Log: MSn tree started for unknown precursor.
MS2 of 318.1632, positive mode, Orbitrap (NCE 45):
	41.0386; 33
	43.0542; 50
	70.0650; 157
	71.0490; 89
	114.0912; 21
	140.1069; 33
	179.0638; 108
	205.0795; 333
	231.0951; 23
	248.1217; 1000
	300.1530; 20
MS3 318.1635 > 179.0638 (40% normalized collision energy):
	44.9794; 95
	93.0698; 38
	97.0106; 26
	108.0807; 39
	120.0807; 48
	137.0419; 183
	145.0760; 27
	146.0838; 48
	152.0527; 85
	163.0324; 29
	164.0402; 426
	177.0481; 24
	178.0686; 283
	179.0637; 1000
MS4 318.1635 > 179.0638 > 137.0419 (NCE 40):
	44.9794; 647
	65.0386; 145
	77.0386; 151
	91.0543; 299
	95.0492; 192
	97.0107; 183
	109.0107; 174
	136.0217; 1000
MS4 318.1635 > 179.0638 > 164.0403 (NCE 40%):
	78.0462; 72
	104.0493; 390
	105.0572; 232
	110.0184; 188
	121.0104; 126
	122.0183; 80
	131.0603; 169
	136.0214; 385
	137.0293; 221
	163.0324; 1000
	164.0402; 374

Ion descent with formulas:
C17H24N3OS+ -(C8H13NO)-> C9H11N2S+ -(CH2N2)-> C8H9S+
C17H24N3OS+ -(C8H13NO)-> C9H11N2S+ -(CH3)-> C8H8N2S+
PRECURSOR_TYPE: [M+H]+. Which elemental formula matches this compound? C17H23N3OS. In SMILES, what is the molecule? s1c(N2CCN(C(=O)CCC)CC2)nc2cc(C)cc(C)c12.
